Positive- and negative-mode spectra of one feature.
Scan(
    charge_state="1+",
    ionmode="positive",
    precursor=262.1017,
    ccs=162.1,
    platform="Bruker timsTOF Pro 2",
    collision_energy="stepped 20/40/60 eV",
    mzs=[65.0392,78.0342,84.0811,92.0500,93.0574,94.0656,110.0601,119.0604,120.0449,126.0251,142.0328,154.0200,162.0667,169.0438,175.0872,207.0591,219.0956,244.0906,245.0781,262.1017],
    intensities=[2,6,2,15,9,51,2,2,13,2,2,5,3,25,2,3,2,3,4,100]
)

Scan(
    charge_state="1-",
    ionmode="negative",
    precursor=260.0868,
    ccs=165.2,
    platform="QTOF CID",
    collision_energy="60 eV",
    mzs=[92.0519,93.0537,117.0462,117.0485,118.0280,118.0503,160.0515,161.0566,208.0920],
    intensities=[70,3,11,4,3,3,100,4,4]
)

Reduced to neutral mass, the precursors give 261.0944 from 262.1017 as [M+H]+, 261.0941 from 260.0868 as [M-H]-.
{"formula": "C13H15N3OS", "fragments": "from the [M-H]- precursor, 118.0280 C7H4NO-; 117.0462 C7H5N2-; 92.0519 C6H6N-", "smiles": "c1(C)sc(NC(=O)c2ccc(C)nc2)nc1CC"}
